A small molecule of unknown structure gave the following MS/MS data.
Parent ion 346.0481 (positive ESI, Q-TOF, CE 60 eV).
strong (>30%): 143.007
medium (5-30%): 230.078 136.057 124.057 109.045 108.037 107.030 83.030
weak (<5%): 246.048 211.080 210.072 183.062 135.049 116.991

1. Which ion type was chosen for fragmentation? [M+H]+
2. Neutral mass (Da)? 345.0402
3. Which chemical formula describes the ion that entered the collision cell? C15H15ClF2NO2S+
4. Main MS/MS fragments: 230.078 C14H10F2N+; 108.037 C7H5F+
5. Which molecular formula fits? C15H14ClF2NO2S
6. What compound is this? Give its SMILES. c1(F)ccc(NCc2cc(Cl)ccc2F)c(CS(C)(=O)=O)c1
